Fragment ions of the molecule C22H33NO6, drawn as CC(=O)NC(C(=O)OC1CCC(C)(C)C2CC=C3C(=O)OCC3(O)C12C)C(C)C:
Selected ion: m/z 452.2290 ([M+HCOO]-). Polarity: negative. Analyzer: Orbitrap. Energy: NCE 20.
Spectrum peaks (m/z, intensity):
abundant [> 30 %]: 140.072 [C7H10NO2-], 265.143. less abundant [5–30 %]: 158.082 [C7H12NO3-], 247.133 [C15H19O3-], 388.211. low abundance [≤ 5 %]: 44.998 [CHO2-].
